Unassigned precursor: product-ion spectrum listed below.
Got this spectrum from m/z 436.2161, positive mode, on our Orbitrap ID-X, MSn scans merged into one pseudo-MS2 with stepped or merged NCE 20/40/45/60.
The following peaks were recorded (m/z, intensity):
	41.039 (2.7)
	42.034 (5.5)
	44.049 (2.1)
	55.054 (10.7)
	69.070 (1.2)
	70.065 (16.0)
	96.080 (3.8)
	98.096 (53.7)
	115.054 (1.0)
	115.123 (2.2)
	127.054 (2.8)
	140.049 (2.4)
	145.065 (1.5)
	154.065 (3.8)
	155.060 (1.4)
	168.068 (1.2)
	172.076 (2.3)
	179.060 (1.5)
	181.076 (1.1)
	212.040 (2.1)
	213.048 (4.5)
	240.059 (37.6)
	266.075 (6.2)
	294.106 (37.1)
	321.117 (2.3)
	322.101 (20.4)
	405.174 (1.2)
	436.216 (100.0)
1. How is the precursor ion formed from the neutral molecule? [M+H]+
2. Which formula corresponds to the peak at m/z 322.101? C18H16N3OS+
3. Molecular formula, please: C24H29N5OS
4. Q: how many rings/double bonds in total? 13
5. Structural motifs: amide, tertiary amine, benzene ring, pyridine, piperidine, thiazole
6. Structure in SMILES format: O=C(NC1CCN(C)CC1)C1CCN(c2nc3ccc(-c4ccccc4)nc3s2)CC1
7. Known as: N-(1-METHYLPIPERIDIN-4-YL)-1-{5-PHENYL-[1,3]THIAZOLO[5,4-B]PYRIDIN-2-YL}PIPERIDINE-4-CARBOXAMIDE
